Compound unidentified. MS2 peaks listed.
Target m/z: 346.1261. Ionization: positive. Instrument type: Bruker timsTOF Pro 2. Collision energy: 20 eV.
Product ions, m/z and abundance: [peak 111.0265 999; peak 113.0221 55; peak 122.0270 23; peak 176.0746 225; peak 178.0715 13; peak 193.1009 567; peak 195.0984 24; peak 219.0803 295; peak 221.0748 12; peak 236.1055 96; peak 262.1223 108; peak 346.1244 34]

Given [M+H]+, one obtains M = 346.1261 - 1.0073 = 345.1188 Da.
Of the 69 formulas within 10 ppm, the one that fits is C14H23N3O3S2 (+2.1 ppm, RDBE 5).
Interpreting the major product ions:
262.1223 C10H20N3O3S+, loss of C4H4S
236.1055 C8H18N3O3S+, loss of C6H6S
219.0803 C8H15N2O3S+, loss of C6H9NS
193.1009 C7H17N2O2S+, loss of C7H7NOS
176.0746 C7H14NO2S+, loss of C7H10N2OS
111.0265 C6H7S+, loss of C8H17N3O3S
The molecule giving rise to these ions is CCS(=O)(=O)N1CCC(NC(=O)NC(C)c2cccs2)CC1 (C14H23N3O3S2).
